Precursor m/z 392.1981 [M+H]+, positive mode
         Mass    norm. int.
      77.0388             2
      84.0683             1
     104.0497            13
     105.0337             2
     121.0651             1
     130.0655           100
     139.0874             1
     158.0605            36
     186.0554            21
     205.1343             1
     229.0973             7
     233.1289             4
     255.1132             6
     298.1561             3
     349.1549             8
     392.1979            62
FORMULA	C23H25N3O3
FRAGMENTS	349.1549 C21H21N2O3+; 186.0554 C11H8NO2+; 158.0605 C10H8NO+; 130.0655 C9H8N+; 104.0497 C7H6N+
RDBE	13
GROUPS	amide; tertiary amine; benzene ring; piperazine
SMILES	Cc1nc(-c2ccccc2)oc1C(=O)N1CCN(CCOc2ccccc2)CC1
INSTRUMENT	Bruker timsTOF Pro 2
COLLISION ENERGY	20/40/60 eV combined
CCS	206.8
